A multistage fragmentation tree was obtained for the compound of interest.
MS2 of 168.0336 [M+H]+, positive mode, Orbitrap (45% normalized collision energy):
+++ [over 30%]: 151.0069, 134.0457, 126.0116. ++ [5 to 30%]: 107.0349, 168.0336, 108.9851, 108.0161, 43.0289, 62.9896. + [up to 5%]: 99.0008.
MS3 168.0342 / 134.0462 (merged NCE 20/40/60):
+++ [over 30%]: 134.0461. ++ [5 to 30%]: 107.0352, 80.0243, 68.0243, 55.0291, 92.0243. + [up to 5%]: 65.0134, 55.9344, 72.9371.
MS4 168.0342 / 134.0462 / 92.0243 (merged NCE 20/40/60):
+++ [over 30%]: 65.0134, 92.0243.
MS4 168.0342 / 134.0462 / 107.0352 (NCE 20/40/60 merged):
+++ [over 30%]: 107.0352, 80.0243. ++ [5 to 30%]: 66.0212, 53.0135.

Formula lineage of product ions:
C5H6N5S+, minus H2S gives C5H4N5+, minus CH2N2 gives C4H2N3+
C5H6N5S+, minus H2S gives C5H4N5+, minus CHN gives C4H3N4+
{"formula": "C5H5N5S", "name": "6-Thioguanine", "smiles": "Nc1nc(S)c2[nH]cnc2n1"}
